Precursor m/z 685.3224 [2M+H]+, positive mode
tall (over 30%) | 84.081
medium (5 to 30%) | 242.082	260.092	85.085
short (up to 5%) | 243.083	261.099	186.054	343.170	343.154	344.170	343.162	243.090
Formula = C19H22N2O4
Precursor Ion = C38H45N4O8+
Fragments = 260.092 C14H14NO4+; 242.082 C14H12NO3+; 84.081 C5H10N+
Diagnostic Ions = 84.081 = tetrahydropyridinium (piperidine type)
Name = piperidin-4-yl 3-(5-ethylfuran-2-amido)benzoate
Smiles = CCc1ccc(C(=O)Nc2cccc(C(=O)OC3CCNCC3)c2)o1
Instrument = Bruker timsTOF Pro 2
Collision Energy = 60 eV
Ccs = 276.4
